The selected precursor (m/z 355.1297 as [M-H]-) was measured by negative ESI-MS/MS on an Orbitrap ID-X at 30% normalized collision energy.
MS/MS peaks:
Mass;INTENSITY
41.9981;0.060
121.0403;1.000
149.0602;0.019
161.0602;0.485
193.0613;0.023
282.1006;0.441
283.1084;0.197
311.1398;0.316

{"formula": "C19H20N2O5", "smiles": "CCOc1cc2c(cc1CNC(=O)c1cccc(C(=O)O)n1)OC(C)C2"}
